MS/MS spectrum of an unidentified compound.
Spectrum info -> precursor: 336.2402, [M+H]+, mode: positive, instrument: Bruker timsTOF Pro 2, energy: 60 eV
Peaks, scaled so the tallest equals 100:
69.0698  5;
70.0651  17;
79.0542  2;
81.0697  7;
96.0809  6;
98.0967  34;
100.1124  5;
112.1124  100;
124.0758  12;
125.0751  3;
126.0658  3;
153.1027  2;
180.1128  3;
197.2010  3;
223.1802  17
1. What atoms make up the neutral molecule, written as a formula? C17H29N5O2
2. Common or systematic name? N-[(4-methyl-1,2,5-oxadiazol-3-yl)methyl]-3-[(4-methylpiperidin-1-yl)methyl]piperidine-1-carboxamide
3. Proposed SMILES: C(C1CCCN(C(=O)NCc2nonc2C)C1)N1CCC(C)CC1
